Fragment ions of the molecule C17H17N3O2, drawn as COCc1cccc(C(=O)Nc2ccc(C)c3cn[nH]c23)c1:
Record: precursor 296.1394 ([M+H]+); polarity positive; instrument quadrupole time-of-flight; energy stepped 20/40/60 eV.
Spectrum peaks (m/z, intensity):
<productMz>77.039 89.039 91.054 103.054 104.050 119.050 121.065 131.061 149.060 218.085 219.092 245.095 246.103 264.114 278.129 296.139</productMz>
<rel>17 32 7 4 34 7 6 5 29 4 9 7 26 8 100 8</rel>
Collision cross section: 173.2
